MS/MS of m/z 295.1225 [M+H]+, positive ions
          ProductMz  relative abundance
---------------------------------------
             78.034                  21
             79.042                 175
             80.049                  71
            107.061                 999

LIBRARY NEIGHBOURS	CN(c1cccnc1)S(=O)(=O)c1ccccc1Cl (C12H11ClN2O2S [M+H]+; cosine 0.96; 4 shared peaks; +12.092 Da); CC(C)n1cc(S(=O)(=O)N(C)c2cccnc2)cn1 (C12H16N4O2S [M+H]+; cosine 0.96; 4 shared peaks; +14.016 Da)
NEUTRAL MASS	294.1150
FORMULA	C13H18N4O2S
RDBE	7
SMILES	CCn1nc(C)c(S(=O)(=O)N(C)c2cccnc2)c1C
INSTRUMENT	Bruker timsTOF Pro 2
COLLISION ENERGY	60 eV
CCS	168.5
